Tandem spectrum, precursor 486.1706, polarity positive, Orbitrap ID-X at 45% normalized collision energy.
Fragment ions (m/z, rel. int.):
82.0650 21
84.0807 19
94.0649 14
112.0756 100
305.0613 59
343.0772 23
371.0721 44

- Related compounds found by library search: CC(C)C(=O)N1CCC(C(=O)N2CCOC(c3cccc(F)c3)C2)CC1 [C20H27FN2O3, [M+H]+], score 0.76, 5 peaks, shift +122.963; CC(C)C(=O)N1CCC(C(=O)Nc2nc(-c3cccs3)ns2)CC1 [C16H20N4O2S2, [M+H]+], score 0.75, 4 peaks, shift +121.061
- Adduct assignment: [M+H]+
- Candidate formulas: C24H25ClFN5O3 (+0.7 ppm), C14H28FN9O5S2 (-1.2 ppm), C16H23F4N7O6 (-2.6 ppm), C27H24ClN5O2 (+3.0 ppm); 157 CHNOPSFCl formulas within 5 ppm
- Predicted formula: C24H25ClFN5O3
- Which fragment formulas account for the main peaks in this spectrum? 112.0756 C6H10NO+, 94.0649 C6H8N+, 84.0807 C5H10N+, 82.0650 C5H8N+
- Predicted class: Organoheterocyclic compounds > Diazanaphthalenes > Benzodiazines
- Putative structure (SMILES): c1c(Nc2ncnc3cc(OC4CCOC4)c(NC(=O)C=CCN(C)C)cc23)ccc(F)c1Cl
- So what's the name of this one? Afatinib
